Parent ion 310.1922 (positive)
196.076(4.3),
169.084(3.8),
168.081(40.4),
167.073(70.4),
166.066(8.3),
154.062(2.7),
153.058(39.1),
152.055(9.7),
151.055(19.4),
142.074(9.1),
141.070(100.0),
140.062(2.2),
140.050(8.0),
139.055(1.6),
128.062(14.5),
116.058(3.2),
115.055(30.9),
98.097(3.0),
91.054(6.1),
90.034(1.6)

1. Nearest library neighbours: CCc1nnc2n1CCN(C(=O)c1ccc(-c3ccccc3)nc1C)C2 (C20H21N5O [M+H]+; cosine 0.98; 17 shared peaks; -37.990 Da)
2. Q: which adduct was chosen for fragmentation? [M+H]+
3. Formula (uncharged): C19H23N3O
4. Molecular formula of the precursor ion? C19H24N3O+
5. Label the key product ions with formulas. 196.076 C13H10NO+, 168.081 C12H10N+, 167.073 C12H9N+, 166.066 C12H8N+, 153.058 C11H7N+, 151.055 C12H7+
6. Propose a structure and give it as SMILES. Cc1nc(-c2ccccc2)ccc1C(=O)NC1CNCCC1C
7. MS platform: Bruker timsTOF Pro 2
8. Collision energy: 60 eV
9. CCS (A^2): 184.6
